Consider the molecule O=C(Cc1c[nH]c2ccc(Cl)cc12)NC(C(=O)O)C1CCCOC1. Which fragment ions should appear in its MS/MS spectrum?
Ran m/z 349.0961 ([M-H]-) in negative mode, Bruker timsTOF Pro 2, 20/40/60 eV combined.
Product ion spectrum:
158.083 999 C7H12NO3-
162.011 89 C9H5ClN-
190.007 235 C10H5ClNO-
305.108 67 C16H18ClN2O2-
349.096 577 C17H18ClN2O4-
CCS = 188.2
